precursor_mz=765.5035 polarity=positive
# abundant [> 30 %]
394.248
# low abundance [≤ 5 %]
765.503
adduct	[2M+Na]+
formula	C22H33N3O2
precursor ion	C44H66N6NaO4+
fragments	394.248 C22H33N3NaO2+
rdbe	8
instrument	Bruker timsTOF Pro 2
collision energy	20/40/60 eV combined
ccs	294.2
